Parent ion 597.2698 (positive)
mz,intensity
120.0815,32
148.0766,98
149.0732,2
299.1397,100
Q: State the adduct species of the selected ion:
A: [2M+H]+
Q: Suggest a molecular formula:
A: C17H18N2O3
Q: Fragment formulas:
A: 299.1397 C17H19N2O3+, 148.0766 C9H10NO+, 120.0815 C8H10N+
Q: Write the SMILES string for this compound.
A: C(=O)(Oc1ccc(NC(C)=O)cc1)N(C)c1ccc(C)cc1
Q: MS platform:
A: Bruker timsTOF Pro 2
Q: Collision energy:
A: stepped 20/40/60 eV
Q: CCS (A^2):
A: 253.8
